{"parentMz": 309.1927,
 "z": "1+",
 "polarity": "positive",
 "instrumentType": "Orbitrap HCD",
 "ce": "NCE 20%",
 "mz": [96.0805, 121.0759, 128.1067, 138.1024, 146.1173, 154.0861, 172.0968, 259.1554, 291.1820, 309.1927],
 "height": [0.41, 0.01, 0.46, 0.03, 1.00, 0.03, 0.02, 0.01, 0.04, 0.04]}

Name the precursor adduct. [M+H]+. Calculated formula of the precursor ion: C15H25N4O3+. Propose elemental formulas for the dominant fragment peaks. 146.1173 C7H16NO2+, 128.1067 C7H14NO+, 96.0805 C6H10N+. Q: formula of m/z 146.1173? C7H16NO2+. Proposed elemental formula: C15H24N4O3. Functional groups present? alcohol, methoxy, urea, piperidine, pyrazole. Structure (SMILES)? COCC1(O)CCN(C(=O)NC2CCc3[nH]ncc3C2)CC1.
